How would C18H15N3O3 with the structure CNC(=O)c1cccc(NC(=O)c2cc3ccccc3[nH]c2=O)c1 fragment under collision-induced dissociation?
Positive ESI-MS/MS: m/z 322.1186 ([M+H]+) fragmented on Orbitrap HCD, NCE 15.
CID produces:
(120.044 0.04) C7H6NO+, (133.076 0.18) C8H9N2+, (172.040 0.04) C10H6NO2+, (190.050 1.00), (291.076 0.58) C17H11N2O3+, (304.108 0.16) C18H14N3O2+, (322.118 0.20) C18H16N3O3+
